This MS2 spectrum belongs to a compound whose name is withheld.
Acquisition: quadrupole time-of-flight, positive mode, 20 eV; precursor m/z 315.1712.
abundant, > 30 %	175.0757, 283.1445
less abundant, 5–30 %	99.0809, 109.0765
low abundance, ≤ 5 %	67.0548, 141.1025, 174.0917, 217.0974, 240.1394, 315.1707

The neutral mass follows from [M+H]+ as 315.1712 - 1.0073 = 314.1639 Da.
Filtering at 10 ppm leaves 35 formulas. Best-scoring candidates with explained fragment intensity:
C18H22N2O3 +2.8 ppm, 99%
C8H20F2N8O3 +4.1 ppm, 93%
C13H23ClN6O +5.5 ppm, 97%
C12H23N6O2P +6.1 ppm, 98%
Formula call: C18H22N2O3 | +2.8 ppm | RDBE 9
Assigned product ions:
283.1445 C17H19N2O2+, loss of methanol (CH4O)
109.0765 C6H9N2+, loss of C12H14O3
99.0809 C6H11O+, loss of C12H12N2O2
Best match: COC1(c2noc(-c3cc4c(cc3O)CCCC4)n2)CCCC1 [C18H22N2O3]
